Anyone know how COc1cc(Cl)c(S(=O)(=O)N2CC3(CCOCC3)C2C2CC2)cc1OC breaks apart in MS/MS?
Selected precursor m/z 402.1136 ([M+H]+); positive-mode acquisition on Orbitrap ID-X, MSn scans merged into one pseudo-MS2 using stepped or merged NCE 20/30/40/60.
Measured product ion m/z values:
m/z  intensità [%]  assegnazione
65.0385  29  C5H5+
125.0595  38
128.9737  43
139.0388  35
143.9971  29
153.0544  99
154.0622  42
159.0205  59  C7H8ClO2+
171.0206  100  C8H8ClO2+
187.0155  35
189.0311  38
234.9823  92  C8H8ClO4S+
